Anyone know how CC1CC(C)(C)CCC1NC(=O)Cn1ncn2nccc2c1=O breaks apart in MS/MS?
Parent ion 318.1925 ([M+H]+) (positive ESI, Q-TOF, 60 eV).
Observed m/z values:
mass/charge,intensity
69.0703,0.05
83.0863,0.03
95.0247,1.00
149.0467,0.49
Ion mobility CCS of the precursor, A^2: 178.0
